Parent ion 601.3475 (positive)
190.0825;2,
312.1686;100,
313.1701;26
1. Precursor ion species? [2M+Na]+
2. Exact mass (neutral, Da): 289.1790
3. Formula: C16H23N3O2
4. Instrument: Bruker timsTOF Pro 2
5. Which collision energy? 20/40/60 eV combined
6. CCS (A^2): 252.5
